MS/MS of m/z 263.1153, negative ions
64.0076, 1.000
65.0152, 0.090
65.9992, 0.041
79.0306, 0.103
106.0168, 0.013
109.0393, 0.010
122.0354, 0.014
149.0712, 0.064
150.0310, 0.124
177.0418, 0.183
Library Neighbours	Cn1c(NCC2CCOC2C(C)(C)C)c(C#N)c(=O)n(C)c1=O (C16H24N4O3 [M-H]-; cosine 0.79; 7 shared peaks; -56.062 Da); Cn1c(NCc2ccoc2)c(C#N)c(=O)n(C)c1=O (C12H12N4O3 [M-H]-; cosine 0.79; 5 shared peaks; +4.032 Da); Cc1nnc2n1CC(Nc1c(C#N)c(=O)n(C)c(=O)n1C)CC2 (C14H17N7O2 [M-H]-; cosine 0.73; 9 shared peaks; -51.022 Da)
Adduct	[M-H]-
Formula	C12H16N4O3
Fragments	177.0418 C7H5N4O2-, 150.0310 C6H4N3O2-
Smiles	Cn1c(NCC2CCOC2)c(C#N)c(=O)n(C)c1=O
Instrument	Bruker timsTOF Pro 2
Collision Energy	60 eV
Ccs	161.1
